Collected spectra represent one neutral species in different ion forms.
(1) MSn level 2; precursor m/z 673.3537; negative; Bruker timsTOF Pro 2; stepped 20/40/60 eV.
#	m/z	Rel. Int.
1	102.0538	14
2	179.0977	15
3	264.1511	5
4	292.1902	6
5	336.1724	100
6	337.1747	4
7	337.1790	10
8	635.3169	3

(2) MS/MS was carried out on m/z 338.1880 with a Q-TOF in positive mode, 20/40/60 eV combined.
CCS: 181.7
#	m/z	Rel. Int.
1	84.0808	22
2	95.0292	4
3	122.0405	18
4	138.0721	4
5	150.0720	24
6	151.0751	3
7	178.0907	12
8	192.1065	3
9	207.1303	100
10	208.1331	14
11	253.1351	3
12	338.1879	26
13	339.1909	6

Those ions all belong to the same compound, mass 337.1805 from 673.3537 as [2M-H]-, 337.1807 from 338.1880 as [M+H]+.
Neutral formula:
C17H24FN3O3
What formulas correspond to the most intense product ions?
from the [2M-H]- precursor, 336.1724 C17H23FN3O3-; 264.1511 C17H18N3-; 179.0977 C10H12FN2-
Elucidated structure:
C(C)(C(=O)N(C)C(C)C(=O)O)N1CCN(c2ccc(F)cc2)CC1
